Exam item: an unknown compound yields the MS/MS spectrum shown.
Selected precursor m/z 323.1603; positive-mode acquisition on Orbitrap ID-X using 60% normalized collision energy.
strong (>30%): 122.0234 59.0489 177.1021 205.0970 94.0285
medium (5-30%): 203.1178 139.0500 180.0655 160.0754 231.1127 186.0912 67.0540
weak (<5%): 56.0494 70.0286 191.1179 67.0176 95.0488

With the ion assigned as [M+H]+, the free molecule has mass 323.1603 - 1.0073 = 322.1530.
A 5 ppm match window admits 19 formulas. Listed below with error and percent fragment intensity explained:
C16H22N2O5 +0.5 ppm, 100%
C10H23N6O4P +3.7 ppm, 57%
C17H18N6O -3.7 ppm, 58%
C17H23FN2OS +4.7 ppm, 58%
For C16H22N2O5, m/z 122.0234 corresponds to C6H4NO2+; C17H18N6O offers no such fragment.
Formula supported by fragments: C16H22N2O5, +0.5 ppm, RDBE 7.
Major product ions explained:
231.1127 C13H15N2O2+, loss of C3H8O3
205.0970 C11H13N2O2+, loss of C5H10O3
203.1178 C12H15N2O+, loss of C4H8O4
180.0655 C9H10NO3+, loss of C7H13NO2
177.1021 C10H13N2O+, loss of C6H10O4
139.0500 C6H7N2O2+, loss of C10H16O3
122.0234 C6H4NO2+, loss of C10H19NO3
94.0285 C5H4NO+, loss of C11H19NO4
59.0489 C3H7O+, loss of C13H16N2O4
Taken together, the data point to c1c(C(=O)NC2(C(=O)OC)CCCC2)ccnc1OCCOC (C16H22N2O5).
